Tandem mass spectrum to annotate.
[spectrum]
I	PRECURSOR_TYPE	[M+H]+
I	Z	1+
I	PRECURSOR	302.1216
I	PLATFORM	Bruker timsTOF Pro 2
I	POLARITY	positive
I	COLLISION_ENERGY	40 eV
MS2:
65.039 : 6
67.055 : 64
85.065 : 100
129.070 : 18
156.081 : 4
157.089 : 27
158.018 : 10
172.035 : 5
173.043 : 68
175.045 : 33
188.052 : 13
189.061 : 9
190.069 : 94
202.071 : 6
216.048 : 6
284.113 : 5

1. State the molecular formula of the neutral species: C17H19NO2S
2. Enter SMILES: c1c(NC(=O)C2CCOCC2)cccc1-c1sccc1C
